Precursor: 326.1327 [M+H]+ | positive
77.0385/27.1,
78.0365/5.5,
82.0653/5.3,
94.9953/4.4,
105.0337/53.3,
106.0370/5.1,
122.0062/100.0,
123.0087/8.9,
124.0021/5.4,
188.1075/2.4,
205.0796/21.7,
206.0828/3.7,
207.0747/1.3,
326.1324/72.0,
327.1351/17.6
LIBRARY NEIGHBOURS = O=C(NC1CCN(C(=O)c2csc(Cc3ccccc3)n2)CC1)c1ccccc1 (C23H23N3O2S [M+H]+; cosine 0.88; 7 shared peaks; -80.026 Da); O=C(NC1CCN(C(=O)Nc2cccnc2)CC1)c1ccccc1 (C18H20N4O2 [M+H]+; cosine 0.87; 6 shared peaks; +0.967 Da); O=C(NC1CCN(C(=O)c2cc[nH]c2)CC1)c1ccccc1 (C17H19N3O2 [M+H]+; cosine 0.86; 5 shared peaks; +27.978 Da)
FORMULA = C18H19N3OS
FRAGMENTS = 205.0796 C11H13N2S+, 122.0062 C6H4NS+, 105.0337 C7H5O+, 94.9953 C5H3S+, 82.0653 C5H8N+, 77.0385 C6H5+
RDBE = 11
SMILES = N#Cc1csc(CN2CCC(NC(=O)c3ccccc3)CC2)c1
INSTRUMENT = Bruker timsTOF Pro 2
COLLISION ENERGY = 20/40/60 eV combined
CCS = 181.0
